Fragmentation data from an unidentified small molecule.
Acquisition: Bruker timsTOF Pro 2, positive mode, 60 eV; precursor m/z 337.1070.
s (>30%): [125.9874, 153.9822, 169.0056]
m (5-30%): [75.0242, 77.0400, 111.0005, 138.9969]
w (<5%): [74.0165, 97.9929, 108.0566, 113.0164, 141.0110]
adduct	[M+H]+
formula	C15H17ClN4O3
groups	amide; methoxy; benzene ring; aryl chloride
smiles	C1(c2ncn[nH]2)CCC(CNC(=O)c2c(Cl)cccc2OC)O1
name	2-chloro-6-methoxy-N-{[(2R,5S)-5-(1H-1,2,4-triazol-5-yl)oxolan-2-yl]methyl}benzamide
